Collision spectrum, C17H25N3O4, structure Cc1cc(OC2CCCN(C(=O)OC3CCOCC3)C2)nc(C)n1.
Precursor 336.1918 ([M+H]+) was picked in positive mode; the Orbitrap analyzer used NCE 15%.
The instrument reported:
mz,intensity,formula
212.1281,100,C11H18NO3+
128.0704,68,C6H10NO2+
125.0707,17,C6H9N2O+
336.1916,14,C17H26N3O4+
209.1284,4,
168.1383,4,C10H18NO+
84.0806,3,C5H10N+
